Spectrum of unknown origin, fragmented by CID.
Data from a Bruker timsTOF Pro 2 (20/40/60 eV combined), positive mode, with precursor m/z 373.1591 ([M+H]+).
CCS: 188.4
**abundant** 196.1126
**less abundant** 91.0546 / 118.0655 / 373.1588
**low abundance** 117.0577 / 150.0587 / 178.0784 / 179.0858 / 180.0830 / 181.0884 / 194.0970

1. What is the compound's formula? C20H24N2O3S
2. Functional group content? amide, aniline nitrogen, benzene ring
3. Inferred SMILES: CN(C(=O)CNc1ccccc1Cc1ccccc1)C1CCS(=O)(=O)C1
4. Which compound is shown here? 2-[(2-benzylphenyl)amino]-N-(1,1-dioxo-1lambda6-thiolan-3-yl)-N-methylacetamide
